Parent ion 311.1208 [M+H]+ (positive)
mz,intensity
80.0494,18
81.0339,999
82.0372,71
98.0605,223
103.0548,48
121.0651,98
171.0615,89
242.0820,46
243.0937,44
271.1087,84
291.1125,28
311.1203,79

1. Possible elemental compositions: C17H20ClFO2 (-0.2 ppm), C15H16F2N2O3 (+2.0 ppm), C11H20F5O2P (+4.6 ppm); 45 CHNOPSFCl formulas within 10 ppm
2. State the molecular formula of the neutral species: C15H16F2N2O3
3. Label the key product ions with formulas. 271.1087 C15H15N2O3+, 171.0615 C9H9F2O+, 121.0651 C8H9O+, 98.0605 C5H8NO+, 81.0339 C5H5O+
4. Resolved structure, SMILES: O=C(NCCc1ccc(OC(F)F)cc1)NCc1ccco1
5. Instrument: Bruker timsTOF Pro 2
6. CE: stepped 20/40/60 eV
7. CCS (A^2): 162.0
